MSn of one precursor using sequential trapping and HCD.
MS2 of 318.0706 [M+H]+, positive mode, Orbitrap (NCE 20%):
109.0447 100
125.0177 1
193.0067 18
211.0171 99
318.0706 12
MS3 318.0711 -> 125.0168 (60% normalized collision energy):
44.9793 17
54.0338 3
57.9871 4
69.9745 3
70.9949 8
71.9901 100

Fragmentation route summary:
C15H13FN3O2S+ -(C10H8FNO2)-> C5H5N2S+
Question: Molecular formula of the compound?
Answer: C15H12FN3O2S
Question: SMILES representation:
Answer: Cc1cn2c(=O)c(C(=O)NCc3ccc(F)cc3)cnc2s1
